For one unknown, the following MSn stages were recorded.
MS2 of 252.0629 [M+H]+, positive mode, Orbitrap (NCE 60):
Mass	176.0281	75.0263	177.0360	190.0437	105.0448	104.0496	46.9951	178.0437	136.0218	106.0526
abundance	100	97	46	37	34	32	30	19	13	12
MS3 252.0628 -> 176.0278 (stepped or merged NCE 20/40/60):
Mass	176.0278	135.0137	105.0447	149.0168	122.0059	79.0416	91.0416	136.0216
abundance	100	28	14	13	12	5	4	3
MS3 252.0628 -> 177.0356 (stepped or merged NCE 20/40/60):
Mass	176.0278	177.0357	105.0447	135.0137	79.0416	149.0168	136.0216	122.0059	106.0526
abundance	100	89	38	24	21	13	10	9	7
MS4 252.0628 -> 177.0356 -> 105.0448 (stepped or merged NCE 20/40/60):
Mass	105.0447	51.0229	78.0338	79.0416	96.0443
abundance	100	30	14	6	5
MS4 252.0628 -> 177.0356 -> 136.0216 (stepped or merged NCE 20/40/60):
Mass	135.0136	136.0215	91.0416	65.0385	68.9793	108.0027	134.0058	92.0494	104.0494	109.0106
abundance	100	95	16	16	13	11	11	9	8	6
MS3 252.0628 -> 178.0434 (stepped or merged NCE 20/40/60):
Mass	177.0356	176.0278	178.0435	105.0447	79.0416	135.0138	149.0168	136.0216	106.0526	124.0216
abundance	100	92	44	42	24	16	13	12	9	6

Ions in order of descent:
C11H14N3S2+ -(C3H8S)-> C8H6N3S+
C11H14N3S2+ -(C3H7S)-> C8H7N3S+ -(CHN2)-> C7H6NS+
C11H14N3S2+ -(C3H6S)-> C8H8N3S+
Question: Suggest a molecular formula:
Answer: C11H13N3S2
Question: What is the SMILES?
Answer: c1ncccc1-c1csc(NCCSC)n1
